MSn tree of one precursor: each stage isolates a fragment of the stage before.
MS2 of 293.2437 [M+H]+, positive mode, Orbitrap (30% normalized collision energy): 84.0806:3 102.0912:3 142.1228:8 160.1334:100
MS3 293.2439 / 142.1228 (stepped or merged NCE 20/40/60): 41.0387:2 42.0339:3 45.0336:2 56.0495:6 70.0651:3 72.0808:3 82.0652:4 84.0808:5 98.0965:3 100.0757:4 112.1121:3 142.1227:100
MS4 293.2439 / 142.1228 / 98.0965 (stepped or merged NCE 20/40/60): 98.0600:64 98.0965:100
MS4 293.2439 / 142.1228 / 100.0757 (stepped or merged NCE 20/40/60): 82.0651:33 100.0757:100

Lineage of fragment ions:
C14H33N2O4+, minus C6H17NO3 gives C8H16NO+, minus C2H4O gives C6H12N+
C14H33N2O4+, minus C6H17NO3 gives C8H16NO+, minus C3H6 gives C5H10NO+
{"formula": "C14H32N2O4", "smiles": "CC(O)CN(CCN(CC(C)O)CC(C)O)CC(C)O"}
